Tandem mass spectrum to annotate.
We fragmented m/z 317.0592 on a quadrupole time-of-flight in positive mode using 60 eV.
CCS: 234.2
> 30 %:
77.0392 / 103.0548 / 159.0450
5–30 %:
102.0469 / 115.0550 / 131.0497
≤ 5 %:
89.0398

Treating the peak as [M+H]+ leaves a neutral of 317.0592 - 1.0073 = 316.0519 Da.
Of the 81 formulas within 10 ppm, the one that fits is C15H12N2O4S (+0.5 ppm, RDBE 11).
Here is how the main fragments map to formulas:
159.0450 C10H7O2+, loss of C5H6N2O2S
131.0497 C9H7O+, loss of C6H6N2O3S
115.0550 C9H7+, loss of C6H6N2O4S
103.0548 C8H7+, loss of C7H6N2O4S
102.0469 C8H6+, loss of C7H7N2O4S
77.0392 C6H5+, loss of C9H8N2O4S; phenyl
Parts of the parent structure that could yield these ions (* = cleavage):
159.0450 *C(=O)c1oc2ccccc2c1C
131.0497 *c1oc2ccccc2c1C
Final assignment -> 2-{[(3-methyl-1-benzofuran-2-yl)formamido]methyl}-1,3-thiazole-4-carboxylic acid, C15H12N2O4S, Cc1c(C(=O)NCc2nc(C(=O)O)cs2)oc2ccccc12
